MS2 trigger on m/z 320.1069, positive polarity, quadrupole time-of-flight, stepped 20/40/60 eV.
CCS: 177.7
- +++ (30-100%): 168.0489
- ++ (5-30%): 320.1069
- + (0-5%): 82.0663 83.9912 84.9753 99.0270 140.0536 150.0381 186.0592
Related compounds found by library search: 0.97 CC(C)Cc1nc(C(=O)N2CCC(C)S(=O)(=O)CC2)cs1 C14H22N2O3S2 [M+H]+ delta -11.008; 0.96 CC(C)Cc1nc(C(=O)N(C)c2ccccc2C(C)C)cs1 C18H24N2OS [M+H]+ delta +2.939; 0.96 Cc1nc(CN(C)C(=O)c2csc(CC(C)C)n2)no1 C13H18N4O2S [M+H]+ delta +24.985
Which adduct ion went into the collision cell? [M+H]+
Which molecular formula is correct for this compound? C15H17N3O3S
Which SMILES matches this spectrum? CC(C)Cc1nc(C(=O)N(C)c2ccc([N+](=O)[O-])cc2)cs1
